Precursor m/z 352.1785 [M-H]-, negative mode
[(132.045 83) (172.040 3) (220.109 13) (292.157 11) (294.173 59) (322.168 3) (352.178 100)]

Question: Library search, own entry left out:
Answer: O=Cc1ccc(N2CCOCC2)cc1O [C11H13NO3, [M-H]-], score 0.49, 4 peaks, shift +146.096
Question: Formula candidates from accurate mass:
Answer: C19H23N5O2 (+1.7 ppm), C11H27N7O4S (+3.5 ppm), C16H24F5N3 (-9.2 ppm); 35 CHNOPSFCl formulas within 10 ppm
Question: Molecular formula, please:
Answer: C19H23N5O2
Question: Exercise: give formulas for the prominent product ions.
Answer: 322.168 C18H20N5O-, 294.173 C17H20N5-, 292.157 C17H18N5-, 220.109 C11H14N3O2-, 132.045 C8H6NO-
Question: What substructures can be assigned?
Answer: amide; nitrile; benzene ring
Question: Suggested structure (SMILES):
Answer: N(C(=O)COc1ccc(CC#N)cc1)C1CCCn2nc(C(C)C)nc21
Question: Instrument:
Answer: Bruker timsTOF Pro 2
Question: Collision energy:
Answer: 20 eV
Question: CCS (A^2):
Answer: 193.5
